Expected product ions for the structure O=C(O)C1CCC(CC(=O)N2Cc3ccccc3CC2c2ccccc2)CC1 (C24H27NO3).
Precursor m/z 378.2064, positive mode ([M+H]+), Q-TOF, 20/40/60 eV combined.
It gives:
81.0702 6 C6H9+
91.0548 16 C7H7+
95.0863 10 C7H11+
115.0551 100 C9H7+
130.0662 4 C9H8N+
132.0817 20 C9H10N+
165.0708 7
178.0785 54 C14H10+
191.0854 4 C15H11+
193.1021 94 C15H13+
208.1127 4 C15H14N+
210.1280 15 C15H16N+
236.1058 3
332.2015 47 C23H26NO+
360.1966 20 C24H26NO2+
378.2072 96 C24H28NO3+
Collision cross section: 193.3
